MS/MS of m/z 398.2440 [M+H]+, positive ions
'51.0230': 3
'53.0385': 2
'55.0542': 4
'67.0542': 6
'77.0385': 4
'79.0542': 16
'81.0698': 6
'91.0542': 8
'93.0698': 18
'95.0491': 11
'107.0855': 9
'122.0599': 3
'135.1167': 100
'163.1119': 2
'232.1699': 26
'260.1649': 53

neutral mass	397.2365
formula	C23H31N3O3
smiles	COc1ccc(CNC(=O)C2CCCN2C(=O)C23CC4CC(CC(C4)C2)C3)cn1
instrument	Orbitrap ID-X, MSn scans merged into one pseudo-MS2
collision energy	NCE 20/30/40/60 merged
